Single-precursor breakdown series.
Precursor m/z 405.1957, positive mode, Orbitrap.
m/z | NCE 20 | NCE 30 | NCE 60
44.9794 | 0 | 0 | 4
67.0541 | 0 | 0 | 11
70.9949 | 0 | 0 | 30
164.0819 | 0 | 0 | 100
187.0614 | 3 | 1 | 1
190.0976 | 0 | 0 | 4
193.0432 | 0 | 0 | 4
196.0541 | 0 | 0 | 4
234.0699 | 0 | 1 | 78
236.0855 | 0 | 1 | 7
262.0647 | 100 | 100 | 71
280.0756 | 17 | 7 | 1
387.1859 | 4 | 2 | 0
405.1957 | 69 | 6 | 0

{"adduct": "[M+H]+", "fragments": "262.0647 C12H12N3O2S+; 234.0699 C11H12N3OS+; 67.0541 C5H7+", "formula": "C20H28N4O3S", "smiles": "Cc1nc(-c2c(C)c(C)nn(C)c2=O)sc1C(=O)NCC(O)C1CCCCC1"}
